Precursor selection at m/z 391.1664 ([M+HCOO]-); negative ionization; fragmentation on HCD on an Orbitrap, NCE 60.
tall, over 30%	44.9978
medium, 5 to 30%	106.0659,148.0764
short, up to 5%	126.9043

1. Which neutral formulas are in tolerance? C13H24FN6O2P (-0.1 ppm), C22H22N2O2 (+0.2 ppm), C14H26N4O4S (+2.1 ppm), C17H25F3N2S (-2.5 ppm), C11H25ClF2N6O2 (-3.9 ppm); 25 CHNOPSFCl formulas within 5 ppm
2. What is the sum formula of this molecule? C22H22N2O2
3. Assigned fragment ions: 148.0764 C9H10NO-, 106.0659 C7H8N-
4. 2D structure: O=C(C)Nc1ccc(C)c(C(=O)NC(C)c2cccc3ccccc23)c1
5. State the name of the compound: PLpro inhibitor
